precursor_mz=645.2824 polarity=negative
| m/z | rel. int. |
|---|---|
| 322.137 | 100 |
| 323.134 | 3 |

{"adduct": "[2M-H]-", "neutral_mass": "323.1445", "formula": "C16H19F2N3O2", "fragments": "322.137 C16H18F2N3O2-", "instrument": "Bruker timsTOF Pro 2", "collision_energy": "20 eV", "ccs": "243.2"}
